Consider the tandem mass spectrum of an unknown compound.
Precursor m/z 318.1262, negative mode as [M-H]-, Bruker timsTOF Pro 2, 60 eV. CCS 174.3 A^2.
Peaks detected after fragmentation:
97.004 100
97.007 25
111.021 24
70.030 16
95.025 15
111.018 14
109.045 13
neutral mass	319.1332
precursor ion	C16H17FN3O3-
fragments	97.004 C3HN2O2-; 95.025 C4H3N2O-; 70.030 C3H4NO-
formula	C16H18FN3O3
rdbe	9
groups	amide; imide; urea; benzene ring; aryl fluoride
smiles	O=C1CN(CC(=O)NC2(c3ccc(F)cc3)CCCC2)C(=O)N1
